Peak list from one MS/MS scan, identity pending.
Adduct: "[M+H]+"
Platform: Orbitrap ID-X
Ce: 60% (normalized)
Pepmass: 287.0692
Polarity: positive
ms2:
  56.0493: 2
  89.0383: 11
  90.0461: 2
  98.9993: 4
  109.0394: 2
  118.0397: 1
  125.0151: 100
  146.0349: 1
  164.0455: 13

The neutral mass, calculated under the [M+H]+ assumption, is 287.0692 - 1.0073 = 286.0619 Da.
27 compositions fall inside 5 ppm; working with C14H11ClN4O (-0.8 ppm; RDBE 11).
Can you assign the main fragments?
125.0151 C7H6Cl+, loss of C7H6N4O; chlorobenzyl
89.0383 C7H5+, loss of C7H7ClN4O
Fragments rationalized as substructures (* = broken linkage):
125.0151 *Cc1cccc(Cl)c1
89.0383 *Cc1cccc(*)c1
Our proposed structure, O=C(NCc1cccc(Cl)c1)c1cc2ncccn2n1, matches the formula C14H11ClN4O.
